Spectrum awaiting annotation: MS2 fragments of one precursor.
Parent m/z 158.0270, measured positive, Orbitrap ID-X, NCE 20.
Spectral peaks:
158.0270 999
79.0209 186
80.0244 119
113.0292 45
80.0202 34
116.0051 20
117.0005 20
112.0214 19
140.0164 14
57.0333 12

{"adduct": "[M+H]+", "formula": "C6H7NO2S", "smiles": "Cc1ncc(CC(=O)O)s1"}
